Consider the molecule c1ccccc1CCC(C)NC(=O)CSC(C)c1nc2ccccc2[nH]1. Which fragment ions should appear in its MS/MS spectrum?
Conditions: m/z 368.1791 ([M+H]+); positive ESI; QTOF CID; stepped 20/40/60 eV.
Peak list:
Product m/z;norm. int.;Annotation
145.077;100;C9H9N2+
177.049;89;C9H9N2S+
368.180;56;C21H26N3OS+
219.059;21;C11H11N2OS+
143.061;15;C9H7N2+
92.050;13;C6H6N+
119.061;13;C7H7N2+
150.128;7;C10H16N+
